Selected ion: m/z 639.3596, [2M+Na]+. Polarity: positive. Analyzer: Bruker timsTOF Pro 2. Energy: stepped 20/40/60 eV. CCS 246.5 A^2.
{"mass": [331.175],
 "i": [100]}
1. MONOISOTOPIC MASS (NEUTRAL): 308.1848
2. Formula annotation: C15H24N4O3
3. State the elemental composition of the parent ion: C30H48N8NaO6+
4. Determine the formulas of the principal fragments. 331.175 C15H24N4NaO3+
5. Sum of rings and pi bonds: 6
